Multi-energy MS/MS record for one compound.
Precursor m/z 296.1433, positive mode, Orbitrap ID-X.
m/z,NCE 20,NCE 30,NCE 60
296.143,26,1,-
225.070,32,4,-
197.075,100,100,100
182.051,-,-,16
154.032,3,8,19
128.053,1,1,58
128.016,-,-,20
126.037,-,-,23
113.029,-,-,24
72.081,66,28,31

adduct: [M+H]+
fragments: 225.070 C10H13N2O2S+; 197.075 C9H13N2OS+; 182.051 C8H10N2OS+; 154.032 C7H8NOS+; 128.053 C6H10NS+; 126.037 C6H8NS+; 113.029 C5H7NS+; 72.081 C4H10N+
formula: C14H21N3O2S
smiles: s1c(C(=O)NC(C)C(=O)N2CCCC2)cnc1C(C)C
